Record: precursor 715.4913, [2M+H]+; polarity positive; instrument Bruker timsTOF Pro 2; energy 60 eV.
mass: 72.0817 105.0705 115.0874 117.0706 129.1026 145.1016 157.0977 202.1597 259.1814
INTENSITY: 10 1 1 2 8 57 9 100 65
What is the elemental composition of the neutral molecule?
C21H31N3O2
Which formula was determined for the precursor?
C42H63N6O4+
Please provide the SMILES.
Cc1ccccc1C1CC(N(C(=O)CNC(=O)C(N)C(C)C)C2CC2)C1
